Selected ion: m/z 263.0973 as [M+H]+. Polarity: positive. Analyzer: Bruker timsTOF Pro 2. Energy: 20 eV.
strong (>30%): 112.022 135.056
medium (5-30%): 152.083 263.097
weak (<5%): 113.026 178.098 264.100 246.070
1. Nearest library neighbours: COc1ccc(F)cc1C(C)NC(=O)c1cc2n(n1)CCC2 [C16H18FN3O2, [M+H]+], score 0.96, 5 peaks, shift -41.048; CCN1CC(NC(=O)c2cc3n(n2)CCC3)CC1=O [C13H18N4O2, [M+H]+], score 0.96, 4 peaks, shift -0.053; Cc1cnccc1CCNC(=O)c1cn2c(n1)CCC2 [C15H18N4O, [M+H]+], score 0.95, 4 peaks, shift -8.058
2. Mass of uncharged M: 262.0888
3. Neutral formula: C12H14N4OS
4. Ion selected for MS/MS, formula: C12H15N4OS+
5. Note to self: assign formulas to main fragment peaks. 152.083 C7H10N3O+, 135.056 C7H7N2O+, 112.022 C5H6NS+
6. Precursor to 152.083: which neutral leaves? C5H5NS
7. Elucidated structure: CC(NC(=O)c1cc(C2CC2)[nH]n1)c1nccs1
